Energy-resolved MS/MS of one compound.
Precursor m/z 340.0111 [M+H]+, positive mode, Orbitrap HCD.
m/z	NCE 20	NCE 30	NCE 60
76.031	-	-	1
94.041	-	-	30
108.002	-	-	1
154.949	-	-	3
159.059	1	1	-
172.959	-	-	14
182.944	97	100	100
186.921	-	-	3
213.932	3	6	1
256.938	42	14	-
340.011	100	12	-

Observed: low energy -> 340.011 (C13H15BrN3OS+) base peak; high energy -> 182.944 (C7H4BrO+) base peak.
Q: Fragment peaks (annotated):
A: 182.944 C7H4BrO+
Q: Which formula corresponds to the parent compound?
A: C13H14BrN3OS
Q: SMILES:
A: CC(C)(C)c1nsc(NC(=O)c2ccccc2Br)n1
